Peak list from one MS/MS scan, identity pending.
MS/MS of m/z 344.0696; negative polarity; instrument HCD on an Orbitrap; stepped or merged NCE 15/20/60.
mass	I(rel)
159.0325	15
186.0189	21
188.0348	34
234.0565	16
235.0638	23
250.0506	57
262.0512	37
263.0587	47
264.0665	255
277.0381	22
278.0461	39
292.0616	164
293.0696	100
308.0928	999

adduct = [M+Cl]-
formula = C18H15NO4
smiles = COc1cc(OC)c2c(=O)c(C(=O)c3ccccc3)c[nH]c2c1
name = 3-benzoyl-5,7-dimethoxyquinolin-4-ol
